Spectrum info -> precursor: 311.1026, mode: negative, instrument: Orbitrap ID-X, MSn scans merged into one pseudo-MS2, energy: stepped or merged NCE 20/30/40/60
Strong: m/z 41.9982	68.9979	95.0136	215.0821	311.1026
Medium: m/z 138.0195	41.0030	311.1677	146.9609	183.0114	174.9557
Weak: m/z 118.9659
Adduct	[M-H]-
Formula	C17H16N2O4
Class	Indoles
Smiles	COc1ccc2[nH]cc(CCNC(=O)c3cc(=O)cco3)c2c1
Name	Piromelatine
